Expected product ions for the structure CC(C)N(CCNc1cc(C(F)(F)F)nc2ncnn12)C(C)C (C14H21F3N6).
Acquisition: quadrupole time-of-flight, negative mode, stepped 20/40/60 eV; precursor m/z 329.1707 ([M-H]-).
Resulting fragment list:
BIG PEAKS, 30-100% at m/z 214.035 [C7H3F3N5-], 329.172 [C14H20F3N6-].
MID-SIZE PEAKS, 5-30% at m/z 160.013, 187.024 [C6H2F3N4-], 215.042.
SMALL PEAKS, 0-5% at m/z 119.036 [C5H3N4-], 188.031, 195.036.
